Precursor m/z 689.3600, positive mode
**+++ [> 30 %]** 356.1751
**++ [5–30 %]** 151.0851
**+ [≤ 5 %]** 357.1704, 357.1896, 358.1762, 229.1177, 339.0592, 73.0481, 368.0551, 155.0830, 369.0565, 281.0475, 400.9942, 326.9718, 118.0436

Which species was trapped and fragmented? [2M+Na]+
Elemental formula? C18H24FN3O2
Deduce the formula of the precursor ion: C36H48F2N6NaO4+
Note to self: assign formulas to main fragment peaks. 151.0851 C6H12N2NaO+
Structure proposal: CC1CCc2c(F)cccc2C1NC(=O)N1CCC(C(N)=O)CC1
Which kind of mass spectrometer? Bruker timsTOF Pro 2
Collision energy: 60 eV
Collision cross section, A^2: 252.4
